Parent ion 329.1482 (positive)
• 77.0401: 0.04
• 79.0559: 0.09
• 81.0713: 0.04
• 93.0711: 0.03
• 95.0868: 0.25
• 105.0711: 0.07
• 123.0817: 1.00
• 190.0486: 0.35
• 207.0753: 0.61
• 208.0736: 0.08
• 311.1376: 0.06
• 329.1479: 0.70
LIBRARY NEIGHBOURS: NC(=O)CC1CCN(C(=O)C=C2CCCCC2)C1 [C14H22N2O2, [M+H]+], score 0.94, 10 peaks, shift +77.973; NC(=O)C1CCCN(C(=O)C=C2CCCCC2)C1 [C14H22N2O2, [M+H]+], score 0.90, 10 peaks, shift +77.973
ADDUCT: [M+H]+
NEUTRAL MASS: 328.1399
FORMULA: C16H19F3N2O2
FRAGMENTS: 207.0753 C8H10F3N2O+; 190.0486 C8H7F3NO+; 95.0868 C7H11+
SMILES: O=C(NCc1cccc(OCC(F)(F)F)n1)C1CC12CCCC2
INSTRUMENT: Bruker timsTOF Pro 2
COLLISION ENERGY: stepped 20/40/60 eV
CCS: 172.6
